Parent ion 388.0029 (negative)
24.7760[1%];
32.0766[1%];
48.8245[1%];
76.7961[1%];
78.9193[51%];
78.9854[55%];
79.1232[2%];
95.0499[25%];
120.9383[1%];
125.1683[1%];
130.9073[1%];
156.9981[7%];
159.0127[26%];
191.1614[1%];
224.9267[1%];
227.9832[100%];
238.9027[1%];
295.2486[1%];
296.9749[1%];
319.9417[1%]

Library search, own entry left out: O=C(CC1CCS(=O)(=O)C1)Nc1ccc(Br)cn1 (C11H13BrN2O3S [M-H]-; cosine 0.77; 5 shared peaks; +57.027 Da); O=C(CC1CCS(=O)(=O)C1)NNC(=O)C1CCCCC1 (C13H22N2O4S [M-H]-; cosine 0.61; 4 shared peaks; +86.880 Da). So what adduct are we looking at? [M-H]-. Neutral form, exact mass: 389.0097. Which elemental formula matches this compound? C15H17BrFNO3S. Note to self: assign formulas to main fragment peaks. 227.9832 C9H8BrFN-; 159.0127 C6H7O3S-; 156.9981 C6H5O3S-; 95.0499 C6H7O-; 78.9854 CH3O2S-; 78.9193 Br-. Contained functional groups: amide, sulfone, benzene ring, aryl fluoride, aryl bromide. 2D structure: O=C(CC1CCS(=O)(=O)C1)N1CCCc2c(F)cc(Br)cc21. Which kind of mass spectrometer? Bruker timsTOF Pro 2. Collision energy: 40 eV. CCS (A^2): 180.7.
